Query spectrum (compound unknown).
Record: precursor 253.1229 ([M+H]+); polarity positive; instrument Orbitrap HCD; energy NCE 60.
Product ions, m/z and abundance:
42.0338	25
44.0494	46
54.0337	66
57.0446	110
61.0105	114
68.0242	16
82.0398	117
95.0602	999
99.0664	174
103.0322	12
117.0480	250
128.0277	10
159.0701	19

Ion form [M+H]+; neutral M computed as 253.1229 - 1.0073 = 252.1156.
10 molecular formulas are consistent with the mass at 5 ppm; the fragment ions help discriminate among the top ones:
C10H16N6S -0.4 ppm, 100%
C8H18FN4O2P +1.9 ppm, 81%
C7H14F2N6O2 +3.9 ppm, 79%
C7H17FN6OS -4.9 ppm, 100%
Result: C10H16N6S (-0.4 ppm, RDBE 6). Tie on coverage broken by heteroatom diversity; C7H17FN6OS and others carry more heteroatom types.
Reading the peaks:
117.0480 C4H9N2S+, loss of C6H8N4
99.0664 C3H7N4+, loss of C7H10N2S
95.0602 C5H7N2+, loss of C5H10N4S
82.0398 C3H4N3+, loss of C7H13N3S
61.0105 C2H5S+, loss of C8H12N6
57.0446 C2H5N2+, loss of C8H12N4S
54.0337 C3H4N+, loss of C7H13N5S
44.0494 C2H6N+, loss of C8H11N5S
Fragment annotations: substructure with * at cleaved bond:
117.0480 *SCCNC(*)=NC
99.0664 *NC(=NC)NC#N
95.0602 *Cc1nc[nH]c1C
82.0398 *C(=NC)NC#N
Hit: cimetidine, C10H16N6S, CN=C(NC#N)NCCSCc1nc[nH]c1C
